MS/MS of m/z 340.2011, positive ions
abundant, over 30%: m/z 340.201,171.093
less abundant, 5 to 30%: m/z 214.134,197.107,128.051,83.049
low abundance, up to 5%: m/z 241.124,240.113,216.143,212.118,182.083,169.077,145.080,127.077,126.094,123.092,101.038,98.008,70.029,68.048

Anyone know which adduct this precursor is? [M+H]+
Mass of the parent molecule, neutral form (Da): 339.1947
Possible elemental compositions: C20H25N3O2 (-2.5 ppm), C17H26FN3O3 (-5.9 ppm), C12H26FN5O5 (+6.0 ppm), C19H30ClNO2 (-7.9 ppm); 28 CHNOPSFCl formulas within 10 ppm
Which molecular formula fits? C20H25N3O2
Interpreted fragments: 240.113 C14H14N3O+; 214.134 C13H16N3+; 197.107 C13H13N2+; 171.093 C11H11N2+; 128.051 C9H6N+; 126.094 C7H12NO+; 83.049 C5H7O+
Proposed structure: CC1CC(C(=O)N2CCN(c3ccc4ccccc4n3)CC2)C(C)O1
MS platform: Bruker timsTOF Pro 2
Energy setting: stepped 20/40/60 eV
Collision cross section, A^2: 182.7
